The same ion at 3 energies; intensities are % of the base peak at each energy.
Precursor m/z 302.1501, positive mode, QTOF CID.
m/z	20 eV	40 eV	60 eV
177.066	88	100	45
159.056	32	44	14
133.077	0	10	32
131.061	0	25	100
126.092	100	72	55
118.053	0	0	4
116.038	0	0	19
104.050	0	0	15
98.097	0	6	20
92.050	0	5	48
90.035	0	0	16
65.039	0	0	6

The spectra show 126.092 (C7H12NO+) as the strongest signal at low energy, with 131.061 (C8H7N2+) taking its place at high energy.
1. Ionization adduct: [M+H]+
2. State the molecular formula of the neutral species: C16H19N3O3
3. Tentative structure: Cn1cnc2cc(C(=O)OCCN3CCCCC3=O)ccc21
